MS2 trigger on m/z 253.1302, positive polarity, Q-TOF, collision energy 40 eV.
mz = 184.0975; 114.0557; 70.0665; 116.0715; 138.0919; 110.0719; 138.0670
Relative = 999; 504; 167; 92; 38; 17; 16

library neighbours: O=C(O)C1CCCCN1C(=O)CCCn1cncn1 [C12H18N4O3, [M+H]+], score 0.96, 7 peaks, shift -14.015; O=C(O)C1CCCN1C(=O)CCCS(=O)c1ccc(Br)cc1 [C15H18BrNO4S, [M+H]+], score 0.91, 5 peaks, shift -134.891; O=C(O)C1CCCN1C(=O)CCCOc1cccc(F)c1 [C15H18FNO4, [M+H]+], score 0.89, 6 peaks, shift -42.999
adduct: [M+H]+
neutral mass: 252.1222
formula: C11H16N4O3
fragments: 184.0975 C9H14NO3+, 114.0557 C5H8NO2+, 70.0665 C4H8N+
rdbe: 6
smiles: O=C(O)C1CCCN1C(=O)CCCn1cncn1
